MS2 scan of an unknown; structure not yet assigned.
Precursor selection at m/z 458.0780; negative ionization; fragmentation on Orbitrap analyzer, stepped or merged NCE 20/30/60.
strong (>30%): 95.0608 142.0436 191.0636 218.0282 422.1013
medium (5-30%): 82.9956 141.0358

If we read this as [M+Cl]-, the neutral should be 458.0780 - 34.9694 = 423.1086 Da.
Of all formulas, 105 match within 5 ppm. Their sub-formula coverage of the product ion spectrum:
C19H22FN3O3S2 -0.1 ppm, 100%
C13H21F4N3O6S -0.3 ppm, 100%
C17H16F3N7OS -0.7 ppm, 100%
C12H22N7O6PS -0.9 ppm, 100%
Candidates C19H22FN3O3S2 and C13H21F4N3O6S share identical fragment coverage; final call C19H22FN3O3S2 (-0.1 ppm, RDBE 10).
The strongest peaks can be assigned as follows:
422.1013 C19H21FN3O3S2-, loss of hydrogen chloride (ClH)
95.0608 C5H7N2-, loss of C14H15ClFNO3S2
82.9956 C4H3S-, loss of C15H19ClFN3O3S
Fragment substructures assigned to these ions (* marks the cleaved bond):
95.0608 *n1nc(C)cc1C
82.9956 *c1ccsc1
The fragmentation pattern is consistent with CCOc1ccc(S(=O)(=O)NCC(c2ccsc2)n2nc(C)cc2C)cc1F, formula C19H22FN3O3S2.
